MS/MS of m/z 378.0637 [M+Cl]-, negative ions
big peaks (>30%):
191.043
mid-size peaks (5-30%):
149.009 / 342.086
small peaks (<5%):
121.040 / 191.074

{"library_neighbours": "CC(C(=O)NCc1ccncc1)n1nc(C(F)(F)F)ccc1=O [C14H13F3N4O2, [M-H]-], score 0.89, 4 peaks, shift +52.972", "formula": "C15H13F4N3O2", "fragments": "342.086 C15H12F4N3O2-", "smiles": "c1cc(C)c(NC(=O)C(C)n2nc(C(F)(F)F)ccc2=O)cc1F", "instrument": "Orbitrap ID-X", "collision_energy": "NCE 20"}
